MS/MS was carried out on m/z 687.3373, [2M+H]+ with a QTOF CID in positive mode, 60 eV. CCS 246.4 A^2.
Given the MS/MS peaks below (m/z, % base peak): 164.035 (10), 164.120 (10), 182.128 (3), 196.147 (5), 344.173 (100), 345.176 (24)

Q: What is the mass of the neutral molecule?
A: 343.1644
Q: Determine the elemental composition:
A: C17H21N5O3
Q: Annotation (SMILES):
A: Cc1cccc([N+](=O)[O-])c1C(=O)NC1CCc2nnc(C(C)C)n2C1
Q: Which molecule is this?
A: 2-methyl-6-nitro-N-[3-(propan-2-yl)-5H,6H,7H,8H-[1,2,4]triazolo[4,3-a]pyridin-6-yl]benzamide
